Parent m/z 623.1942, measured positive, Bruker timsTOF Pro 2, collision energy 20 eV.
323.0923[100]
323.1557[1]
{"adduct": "[2M+Na]+", "formula": "C15H13FN4O2"}
